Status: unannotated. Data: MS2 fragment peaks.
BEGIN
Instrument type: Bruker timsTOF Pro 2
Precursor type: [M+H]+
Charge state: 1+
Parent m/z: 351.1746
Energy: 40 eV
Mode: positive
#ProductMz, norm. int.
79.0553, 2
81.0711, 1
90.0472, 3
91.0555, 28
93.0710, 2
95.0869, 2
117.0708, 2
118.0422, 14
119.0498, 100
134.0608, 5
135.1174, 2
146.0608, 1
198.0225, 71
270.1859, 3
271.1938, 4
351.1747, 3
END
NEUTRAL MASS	350.1664
FRAGMENTS	198.0225 C8H8NO3S+, 134.0608 C8H8NO+, 119.0498 C8H7O+, 118.0422 C8H6O+, 91.0555 C7H7+
FORMULA	C18H26N2O3S
SMILES	C(=O)(c1cccc(CS(N)(=O)=O)c1)N1CCCC1C1CCCCC1
